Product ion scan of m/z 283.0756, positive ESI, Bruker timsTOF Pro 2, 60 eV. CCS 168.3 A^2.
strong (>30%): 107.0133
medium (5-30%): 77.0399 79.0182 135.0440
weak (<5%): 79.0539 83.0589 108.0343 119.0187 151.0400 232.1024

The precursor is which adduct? [M+H]+. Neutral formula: C12H14N2O4S. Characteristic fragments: 77.0399 = phenyl. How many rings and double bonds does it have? 7. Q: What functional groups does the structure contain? nitrile, sulfonamide, benzene ring. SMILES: CN(CCC#N)S(=O)(=O)c1ccc2c(c1)OCCO2.
